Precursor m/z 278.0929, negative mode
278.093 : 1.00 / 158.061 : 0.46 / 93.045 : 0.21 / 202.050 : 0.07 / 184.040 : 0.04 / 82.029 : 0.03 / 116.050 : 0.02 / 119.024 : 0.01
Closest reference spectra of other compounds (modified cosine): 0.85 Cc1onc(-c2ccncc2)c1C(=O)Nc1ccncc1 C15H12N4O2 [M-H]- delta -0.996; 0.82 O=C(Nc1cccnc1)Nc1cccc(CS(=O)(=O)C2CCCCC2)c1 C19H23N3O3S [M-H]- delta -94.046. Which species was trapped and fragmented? [M-H]-. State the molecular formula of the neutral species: C16H13N3O2. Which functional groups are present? amide; benzene ring; pyridine. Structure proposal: Cc1onc(-c2ccccc2)c1C(=O)Nc1ccncc1. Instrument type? Orbitrap ID-X. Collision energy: NCE 20%.
